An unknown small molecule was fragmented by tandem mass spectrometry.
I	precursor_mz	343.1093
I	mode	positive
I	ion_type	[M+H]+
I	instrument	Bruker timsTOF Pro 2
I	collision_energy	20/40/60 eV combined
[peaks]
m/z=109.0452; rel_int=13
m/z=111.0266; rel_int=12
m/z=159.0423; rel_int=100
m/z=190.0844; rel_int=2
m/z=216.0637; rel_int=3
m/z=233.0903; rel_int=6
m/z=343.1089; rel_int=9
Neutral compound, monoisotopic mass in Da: 342.1014
Which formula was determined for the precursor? C16H18F3N2OS+
Annotate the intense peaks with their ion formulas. 233.0903 C10H12F3N2O+; 159.0423 C8H6F3+; 111.0266 C6H7S+; 109.0452 C7H6F+
Formula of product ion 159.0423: C8H6F3+
Single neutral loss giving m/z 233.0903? C6H6S
Candidate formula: C16H17F3N2OS
How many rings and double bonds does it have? 8
Predicted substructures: urea, benzene ring, thiophene, trifluoromethyl
Candidate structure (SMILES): CN(Cc1ccc(C(F)(F)F)cc1)C(=O)NCCc1cccs1
Identified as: 1-methyl-3-[2-(thiophen-2-yl)ethyl]-1-{[4-(trifluoromethyl)phenyl]methyl}urea
